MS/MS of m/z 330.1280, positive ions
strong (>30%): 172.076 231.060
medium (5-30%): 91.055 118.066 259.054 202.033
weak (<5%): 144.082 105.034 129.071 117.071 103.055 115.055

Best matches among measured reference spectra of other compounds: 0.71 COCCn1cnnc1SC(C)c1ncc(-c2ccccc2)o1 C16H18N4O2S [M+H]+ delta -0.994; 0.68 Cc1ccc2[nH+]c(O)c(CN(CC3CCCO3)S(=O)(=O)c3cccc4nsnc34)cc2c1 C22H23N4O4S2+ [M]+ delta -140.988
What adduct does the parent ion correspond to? [M+H]+
Calculate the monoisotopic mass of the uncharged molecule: 329.1198
Proposed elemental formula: C17H19N3O2S
What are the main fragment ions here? 259.054 C13H11N2O2S+, 231.060 C12H11N2OS+, 202.033 C11H8NOS+
Inferred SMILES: Cc1c(-c2ccccc2)[nH]c(SCC(=O)NCC2CC2)nc1=O
Instrument: Bruker timsTOF Pro 2
Energy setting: 40 eV
CCS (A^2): 180.4
